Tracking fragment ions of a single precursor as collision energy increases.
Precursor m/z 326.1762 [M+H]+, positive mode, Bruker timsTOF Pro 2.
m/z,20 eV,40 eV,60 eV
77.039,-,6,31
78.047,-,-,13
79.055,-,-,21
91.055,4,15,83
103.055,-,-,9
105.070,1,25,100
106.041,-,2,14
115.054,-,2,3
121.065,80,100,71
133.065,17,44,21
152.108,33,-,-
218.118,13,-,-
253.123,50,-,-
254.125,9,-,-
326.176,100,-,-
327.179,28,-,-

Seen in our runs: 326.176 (C20H24NO3+) tops the low-energy scan, 105.070 (C8H9+) tops the high-energy scan.
Fragments	218.118 C13H16NO2+; 152.108 C9H14NO+; 133.065 C9H9O+; 121.065 C8H9O+; 106.041 C7H6O+; 105.070 C8H9+; 91.055 C7H7+; 79.055 C6H7+
Formula	C20H23NO3
Name	2-(3,4-dihydro-2H-1-benzopyran-4-yl)-N-[(3-methoxyphenyl)methyl]-N-methylacetamide
Smiles	COc1cccc(CN(C)C(=O)CC2CCOc3ccccc32)c1
